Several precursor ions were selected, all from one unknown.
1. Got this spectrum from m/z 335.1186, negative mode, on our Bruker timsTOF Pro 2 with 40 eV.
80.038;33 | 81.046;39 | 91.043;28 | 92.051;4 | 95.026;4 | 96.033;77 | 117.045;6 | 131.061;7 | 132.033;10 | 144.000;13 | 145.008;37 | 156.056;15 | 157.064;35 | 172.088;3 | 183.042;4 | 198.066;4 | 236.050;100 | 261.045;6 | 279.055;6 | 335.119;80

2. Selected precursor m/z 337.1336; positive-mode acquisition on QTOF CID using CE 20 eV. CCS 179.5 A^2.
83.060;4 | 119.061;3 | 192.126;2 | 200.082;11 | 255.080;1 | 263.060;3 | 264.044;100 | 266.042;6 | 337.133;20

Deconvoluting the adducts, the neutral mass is 336.1259 from 335.1186 as [M-H]-; 336.1263 from 337.1336 as [M+H]+.
Q: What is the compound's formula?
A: C15H20N4O3S
Q: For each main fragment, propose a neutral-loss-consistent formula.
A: from the [M+H]+ precursor, 264.044 C11H10N3O3S+, 263.060 C11H11N4O2S+, 83.060 C4H7N2+
Q: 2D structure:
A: CCC(C)NC(=O)c1ccccc1NS(=O)(=O)c1cn(C)cn1
